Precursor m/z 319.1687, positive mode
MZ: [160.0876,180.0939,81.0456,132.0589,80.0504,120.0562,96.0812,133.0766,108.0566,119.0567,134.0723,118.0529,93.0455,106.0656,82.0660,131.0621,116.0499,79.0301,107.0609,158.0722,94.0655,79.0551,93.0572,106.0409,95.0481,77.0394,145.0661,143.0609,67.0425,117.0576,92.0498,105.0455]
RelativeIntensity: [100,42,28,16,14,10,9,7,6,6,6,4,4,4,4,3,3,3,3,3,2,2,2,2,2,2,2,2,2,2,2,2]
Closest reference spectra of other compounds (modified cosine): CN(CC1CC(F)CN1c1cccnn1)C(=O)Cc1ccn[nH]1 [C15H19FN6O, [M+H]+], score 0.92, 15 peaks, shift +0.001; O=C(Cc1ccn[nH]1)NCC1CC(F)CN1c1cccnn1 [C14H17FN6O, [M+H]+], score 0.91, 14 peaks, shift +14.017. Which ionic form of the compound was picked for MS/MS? [M+H]+. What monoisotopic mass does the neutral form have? 318.1604. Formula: C15H19FN6O. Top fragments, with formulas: 180.0939 C9H11FN3+; 133.0766 C8H9N2+; 120.0562 C6H6N3+; 96.0812 C6H10N+; 82.0660 C5H8N+. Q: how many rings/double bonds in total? 9. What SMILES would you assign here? CN(CC1CC(F)CN1c1cccnn1)C(=O)Cn1cccn1. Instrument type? Bruker timsTOF Pro 2. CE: 60 eV. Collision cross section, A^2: 167.1.
